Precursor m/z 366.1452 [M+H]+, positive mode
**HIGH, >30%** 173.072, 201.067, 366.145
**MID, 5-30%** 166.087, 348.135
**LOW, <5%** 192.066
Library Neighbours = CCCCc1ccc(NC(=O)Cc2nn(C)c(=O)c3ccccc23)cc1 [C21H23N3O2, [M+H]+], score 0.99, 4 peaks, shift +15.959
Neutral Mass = 365.1376
Candidate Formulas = C20H19N3O4 (+1.0 ppm), C17H26ClF2NOS (-3.4 ppm), C15H25FNO6P (-6.7 ppm), C12H21ClF5N5 (-7.2 ppm); 87 CHNOPSFCl formulas within 10 ppm
Formula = C20H19N3O4
Fragments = 348.135 C20H18N3O3+, 201.067 C11H9N2O2+, 173.072 C10H9N2O+, 166.087 C9H12NO2+
Neutral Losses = H2O (water) to 348.135
Smiles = Cn1nc(CC(=O)Nc2ccc3c(c2)OCCCO3)c2ccccc2c1=O
Instrument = Bruker timsTOF Pro 2
Collision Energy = 20 eV
Ccs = 189.2
